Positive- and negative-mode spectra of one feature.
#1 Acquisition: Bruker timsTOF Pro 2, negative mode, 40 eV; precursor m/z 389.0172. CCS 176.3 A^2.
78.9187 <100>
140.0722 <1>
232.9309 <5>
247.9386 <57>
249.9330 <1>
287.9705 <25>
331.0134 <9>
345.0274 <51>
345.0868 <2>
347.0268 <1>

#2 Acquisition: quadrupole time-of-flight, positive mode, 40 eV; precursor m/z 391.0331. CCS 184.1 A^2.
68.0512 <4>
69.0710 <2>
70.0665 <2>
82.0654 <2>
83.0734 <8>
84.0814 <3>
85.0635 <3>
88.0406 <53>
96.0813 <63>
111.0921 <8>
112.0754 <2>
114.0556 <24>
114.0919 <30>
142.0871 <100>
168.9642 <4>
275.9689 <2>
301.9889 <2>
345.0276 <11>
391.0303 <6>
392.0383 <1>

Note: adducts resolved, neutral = 390.0245 from 389.0172 as [M-H]-; 390.0258 from 391.0331 as [M+H]+.
Formula: C14H19BrN2O4S
Fragments: from the [M+H]+ precursor, 142.0871 C7H12NO2+; 114.0919 C6H12NO+; 114.0556 C5H8NO2+; 96.0813 C6H10N+; 88.0406 C3H6NO2+
Smiles: c1c(Br)cc(C)cc1S(=O)(=O)NC1CCN(CC(=O)O)CC1
